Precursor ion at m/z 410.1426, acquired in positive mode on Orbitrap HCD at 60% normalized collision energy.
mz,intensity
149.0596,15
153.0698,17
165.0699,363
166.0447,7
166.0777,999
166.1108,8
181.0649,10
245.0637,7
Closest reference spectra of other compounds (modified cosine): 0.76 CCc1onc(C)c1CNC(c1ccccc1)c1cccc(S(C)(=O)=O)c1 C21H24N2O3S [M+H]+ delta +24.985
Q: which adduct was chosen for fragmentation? [M+H]+
Neutral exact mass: 409.1348
Give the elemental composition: C23H23NO4S
Fragment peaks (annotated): 166.0777 C13H10+, 165.0699 C13H9+
Propose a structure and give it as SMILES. COc1ccc(C)cc1C(=O)NC(c1ccccc1)c1cccc(S(C)(=O)=O)c1
